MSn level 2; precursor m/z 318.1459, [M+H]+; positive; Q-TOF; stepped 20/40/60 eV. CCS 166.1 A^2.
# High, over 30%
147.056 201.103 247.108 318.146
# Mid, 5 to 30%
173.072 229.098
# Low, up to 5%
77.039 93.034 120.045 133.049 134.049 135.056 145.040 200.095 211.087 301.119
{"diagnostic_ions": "77.039 = phenyl", "formula": "C16H19N3O4", "smiles": "CC(OC(=O)C1CCN(c2nc3ccccc3o2)CC1)C(N)=O"}
